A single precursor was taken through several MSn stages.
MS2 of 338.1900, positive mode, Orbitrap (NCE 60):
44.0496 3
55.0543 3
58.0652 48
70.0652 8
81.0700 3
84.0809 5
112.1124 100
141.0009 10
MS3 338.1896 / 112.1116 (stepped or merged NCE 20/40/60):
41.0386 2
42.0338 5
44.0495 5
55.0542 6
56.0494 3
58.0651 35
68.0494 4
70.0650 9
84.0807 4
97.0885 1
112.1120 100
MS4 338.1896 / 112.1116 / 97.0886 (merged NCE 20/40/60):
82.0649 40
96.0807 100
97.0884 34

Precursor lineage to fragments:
C17H28N3O2S+, minus C10H14N2O2S gives C7H14N+, minus CH3 gives C6H11N+
{"adduct": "[M+H]+", "formula": "C17H27N3O2S", "smiles": "COc1ccsc1C(=O)N1CCN(CC2CCCCN2C)CC1"}
